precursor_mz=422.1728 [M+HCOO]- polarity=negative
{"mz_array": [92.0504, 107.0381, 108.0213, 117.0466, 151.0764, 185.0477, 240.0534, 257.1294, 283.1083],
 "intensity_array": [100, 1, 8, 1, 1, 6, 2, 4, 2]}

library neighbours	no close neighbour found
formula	C22H23N3O3
fragments	257.1294 C15H17N2O2-; 92.0504 C6H6N-
name	1-phenyl-3-{[2-(4-propoxyphenoxy)pyridin-3-yl]methyl}urea
smiles	C(=O)(NCc1cccnc1Oc1ccc(OCCC)cc1)Nc1ccccc1
instrument	Bruker timsTOF Pro 2
collision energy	40 eV
ccs	212.8
